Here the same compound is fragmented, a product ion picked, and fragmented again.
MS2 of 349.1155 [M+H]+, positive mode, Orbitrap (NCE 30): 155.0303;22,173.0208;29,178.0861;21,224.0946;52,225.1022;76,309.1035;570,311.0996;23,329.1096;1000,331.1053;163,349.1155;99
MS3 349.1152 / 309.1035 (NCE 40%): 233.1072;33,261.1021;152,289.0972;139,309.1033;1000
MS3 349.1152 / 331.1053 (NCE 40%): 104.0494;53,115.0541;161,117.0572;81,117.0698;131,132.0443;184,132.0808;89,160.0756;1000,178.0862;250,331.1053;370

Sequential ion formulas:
C18H16F3N2O2+, minus F2H2 gives C18H14FN2O2+
C18H16F3N2O2+, minus H2O gives C18H14F3N2O+
1. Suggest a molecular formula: C18H15F3N2O2
2. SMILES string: O=C(Nc1cccc(N2CCCC2=O)c1)c1ccc(C(F)(F)F)cc1
3. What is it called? N-[3-(2-oxopyrrolidin-1-yl)phenyl]-4-(trifluoromethyl)benzamide
